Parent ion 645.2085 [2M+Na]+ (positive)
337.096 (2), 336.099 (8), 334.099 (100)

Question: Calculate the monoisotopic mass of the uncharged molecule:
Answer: 311.1092
Question: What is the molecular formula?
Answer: C17H17N3OS
Question: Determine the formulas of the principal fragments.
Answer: 334.099 C17H17N3NaOS+
Question: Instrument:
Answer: Bruker timsTOF Pro 2
Question: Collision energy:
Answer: 20 eV
Question: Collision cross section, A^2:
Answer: 239.1
